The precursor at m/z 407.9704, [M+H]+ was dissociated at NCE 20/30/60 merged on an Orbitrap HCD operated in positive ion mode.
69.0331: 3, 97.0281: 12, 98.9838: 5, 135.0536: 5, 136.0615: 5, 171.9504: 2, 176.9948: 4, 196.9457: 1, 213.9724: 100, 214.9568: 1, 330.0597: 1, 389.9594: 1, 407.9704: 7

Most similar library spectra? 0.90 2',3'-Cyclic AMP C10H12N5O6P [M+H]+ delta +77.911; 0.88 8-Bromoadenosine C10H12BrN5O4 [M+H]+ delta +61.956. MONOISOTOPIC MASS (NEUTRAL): 406.9630. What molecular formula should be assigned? C10H11BrN5O6P. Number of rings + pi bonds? 8. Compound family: Purine nucleotides / Cyclic purine nucleotides. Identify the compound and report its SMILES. Nc1ncnc2c1nc(Br)n2C1OC2COP(=O)(O)OC2C1O. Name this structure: 8-Br-cAMP.
